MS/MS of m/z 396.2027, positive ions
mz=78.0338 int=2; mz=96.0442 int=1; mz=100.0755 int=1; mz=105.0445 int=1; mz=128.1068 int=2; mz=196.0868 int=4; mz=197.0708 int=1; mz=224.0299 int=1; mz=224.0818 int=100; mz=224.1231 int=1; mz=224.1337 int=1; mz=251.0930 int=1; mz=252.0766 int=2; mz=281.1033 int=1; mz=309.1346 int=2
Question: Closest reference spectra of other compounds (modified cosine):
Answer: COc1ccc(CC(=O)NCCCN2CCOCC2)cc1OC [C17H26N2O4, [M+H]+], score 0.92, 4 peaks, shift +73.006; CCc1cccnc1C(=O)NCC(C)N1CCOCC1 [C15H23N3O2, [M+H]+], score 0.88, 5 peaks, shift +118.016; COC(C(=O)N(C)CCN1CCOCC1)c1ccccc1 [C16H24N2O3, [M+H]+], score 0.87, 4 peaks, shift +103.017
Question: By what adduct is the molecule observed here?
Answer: [M+H]+
Question: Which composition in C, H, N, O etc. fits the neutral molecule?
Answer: C21H25N5O3
Question: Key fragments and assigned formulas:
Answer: 224.0818 C13H10N3O+; 196.0868 C12H10N3+
Question: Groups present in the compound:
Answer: amide; tertiary amine; benzene ring; pyridine; morpholine; imidazole
Question: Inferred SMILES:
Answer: O=C(Cn1c(=O)n(-c2ccccc2)c2ncccc21)NCCCN1CCOCC1
Question: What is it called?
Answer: N-[3-(MORPHOLIN-4-YL)PROPYL]-2-{2-OXO-3-PHENYL-1H,2H,3H-IMIDAZO[4,5-B]PYRIDIN-1-YL}ACETAMIDE
Question: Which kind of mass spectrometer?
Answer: Orbitrap ID-X
Question: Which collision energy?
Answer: 60% (normalized)
